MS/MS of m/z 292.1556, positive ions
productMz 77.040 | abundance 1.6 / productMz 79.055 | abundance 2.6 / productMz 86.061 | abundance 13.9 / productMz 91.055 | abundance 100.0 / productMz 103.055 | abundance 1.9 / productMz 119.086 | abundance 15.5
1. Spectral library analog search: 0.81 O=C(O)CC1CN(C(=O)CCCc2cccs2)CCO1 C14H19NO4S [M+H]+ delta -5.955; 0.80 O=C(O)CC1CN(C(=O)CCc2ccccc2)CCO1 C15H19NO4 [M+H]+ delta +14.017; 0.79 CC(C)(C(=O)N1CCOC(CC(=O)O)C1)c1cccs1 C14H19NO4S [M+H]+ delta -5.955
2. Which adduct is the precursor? [M+H]+
3. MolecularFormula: C16H21NO4
4. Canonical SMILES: CC(C)(CC(=O)N1CCOCC1C(=O)O)c1ccccc1
5. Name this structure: 4-(3-methyl-3-phenylbutanoyl)morpholine-3-carboxylic acid
6. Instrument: Bruker timsTOF Pro 2
7. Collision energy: 60 eV
8. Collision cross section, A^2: 166.1
